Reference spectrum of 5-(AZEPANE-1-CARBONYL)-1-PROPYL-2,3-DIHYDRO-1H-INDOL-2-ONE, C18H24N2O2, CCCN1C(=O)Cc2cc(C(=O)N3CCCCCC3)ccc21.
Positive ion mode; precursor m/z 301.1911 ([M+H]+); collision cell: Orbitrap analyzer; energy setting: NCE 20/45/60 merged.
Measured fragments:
large (above 30% of base peak) at m/z 160.039; 202.086; 301.191.
medium (5-30%) at m/z 55.054; 126.091; 132.044.
small (below 5%) at m/z 83.085; 91.054; 98.096.
